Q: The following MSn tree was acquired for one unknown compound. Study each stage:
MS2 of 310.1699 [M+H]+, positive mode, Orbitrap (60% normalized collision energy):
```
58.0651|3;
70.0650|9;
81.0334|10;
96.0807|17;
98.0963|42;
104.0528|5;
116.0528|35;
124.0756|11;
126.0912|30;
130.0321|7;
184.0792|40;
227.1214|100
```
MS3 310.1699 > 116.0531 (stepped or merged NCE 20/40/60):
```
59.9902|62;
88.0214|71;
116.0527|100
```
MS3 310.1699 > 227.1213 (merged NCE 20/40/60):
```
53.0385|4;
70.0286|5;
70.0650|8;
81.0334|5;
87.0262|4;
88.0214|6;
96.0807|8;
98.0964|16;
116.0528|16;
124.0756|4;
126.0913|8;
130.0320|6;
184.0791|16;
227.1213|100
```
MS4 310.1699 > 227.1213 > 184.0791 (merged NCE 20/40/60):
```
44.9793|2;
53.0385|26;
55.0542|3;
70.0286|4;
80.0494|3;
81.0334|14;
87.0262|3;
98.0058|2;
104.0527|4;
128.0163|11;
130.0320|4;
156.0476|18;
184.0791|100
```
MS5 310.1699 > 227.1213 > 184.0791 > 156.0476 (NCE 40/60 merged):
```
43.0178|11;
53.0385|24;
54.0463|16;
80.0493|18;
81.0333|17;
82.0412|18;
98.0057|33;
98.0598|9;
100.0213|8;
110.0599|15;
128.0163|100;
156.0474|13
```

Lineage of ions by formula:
C14H24N5OS+ -(C9H14N4O)-> C5H10NS+
C14H24N5OS+ -(C3H5N3)-> C11H19N2OS+ -(C2H5N)-> C9H14NOS+ -(C2H4)-> C7H10NOS+
formula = C14H23N5OS
smiles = n1cnn(C)c1CN1CCCC(C(=O)N2CCSCC2)C1
